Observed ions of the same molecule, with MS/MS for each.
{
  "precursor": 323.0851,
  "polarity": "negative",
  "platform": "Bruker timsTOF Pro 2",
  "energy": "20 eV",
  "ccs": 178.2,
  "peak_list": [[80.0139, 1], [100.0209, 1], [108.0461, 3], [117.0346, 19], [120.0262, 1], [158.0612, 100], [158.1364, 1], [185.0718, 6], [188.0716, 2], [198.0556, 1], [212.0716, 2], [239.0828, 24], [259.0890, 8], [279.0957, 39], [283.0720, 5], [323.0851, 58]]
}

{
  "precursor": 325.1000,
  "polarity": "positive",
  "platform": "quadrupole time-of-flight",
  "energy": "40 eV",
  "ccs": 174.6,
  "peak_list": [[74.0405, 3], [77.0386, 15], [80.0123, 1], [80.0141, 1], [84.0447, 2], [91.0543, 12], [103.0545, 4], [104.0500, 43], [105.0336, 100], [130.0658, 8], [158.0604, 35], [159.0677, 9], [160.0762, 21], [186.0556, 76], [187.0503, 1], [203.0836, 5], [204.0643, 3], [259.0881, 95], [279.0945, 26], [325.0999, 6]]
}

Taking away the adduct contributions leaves 324.0924 from 323.0851 as [M-H]-; 324.0927 from 325.1000 as [M+H]+.
Determine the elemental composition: C15H14F2N2O4. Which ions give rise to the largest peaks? from the [M-H]- precursor, 279.0957 C14H13F2N2O2-, 259.0890 C14H12FN2O2-, 239.0828 C14H11N2O2-, 185.0718 C11H9N2O-, 158.0612 C10H8NO-. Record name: 4,4-difluoro-2-[(4-methyl-2-phenyl-1,3-oxazol-5-yl)formamido]butanoic acid. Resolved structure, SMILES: Cc1nc(-c2ccccc2)oc1C(=O)NC(CC(F)F)C(=O)O.
